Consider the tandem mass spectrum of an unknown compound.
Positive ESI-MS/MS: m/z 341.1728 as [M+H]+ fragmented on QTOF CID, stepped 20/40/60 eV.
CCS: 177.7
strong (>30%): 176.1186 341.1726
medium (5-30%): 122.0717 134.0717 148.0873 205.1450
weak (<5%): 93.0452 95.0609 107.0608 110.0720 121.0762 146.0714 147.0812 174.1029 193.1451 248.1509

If [M+H]+ is correct, the neutral compound is 341.1728 - 1.0073 = 340.1655 Da.
formula_candidates=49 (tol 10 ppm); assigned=C17H20N6O2; error=+2.2 ppm; rdbe=11
Observed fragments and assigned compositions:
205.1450 C11H17N4+, loss of C6H4N2O2
193.1451 C10H17N4+, loss of C7H4N2O2
176.1186 C10H14N3+, loss of C7H7N3O2
148.0873 C8H10N3+, loss of C9H11N3O2
134.0717 C7H8N3+, loss of C10H13N3O2
122.0717 C6H8N3+, loss of C11H13N3O2
107.0608 C6H7N2+, loss of C11H14N4O2
95.0609 C5H7N2+, loss of C12H14N4O2
Fragmentation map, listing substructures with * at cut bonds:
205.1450 *CNC1CCCN(c2ccc(C)nn2)C1
193.1451 *NC1CCCN(c2ccc(C)nn2)C1
176.1186 *C1CCCN(c2ccc(C)nn2)C1
95.0609 *c1ccc(C)nn1
Final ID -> Cc1ccc(N2CCCC(NCc3nc(-c4ccoc4)no3)C2)nn1 | C17H20N6O2
